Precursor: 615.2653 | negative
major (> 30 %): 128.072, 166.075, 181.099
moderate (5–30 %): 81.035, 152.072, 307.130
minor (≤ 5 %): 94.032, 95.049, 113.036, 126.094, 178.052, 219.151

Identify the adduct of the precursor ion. [2M-H]-. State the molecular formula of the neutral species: C15H20N2O5. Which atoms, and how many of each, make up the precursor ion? C30H39N4O10-. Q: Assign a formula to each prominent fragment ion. 307.130 C15H19N2O5-; 181.099 C9H13N2O2-; 166.075 C8H10N2O2-; 128.072 C6H10NO2-; 81.035 C5H5O-. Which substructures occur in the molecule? carboxylic acid, amide, piperidine, furan. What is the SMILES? Cc1ccc(C(=O)N(C)CC(=O)N2CCCC(C(=O)O)C2)o1. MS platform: Bruker timsTOF Pro 2. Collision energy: 60 eV. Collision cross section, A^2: 231.9.
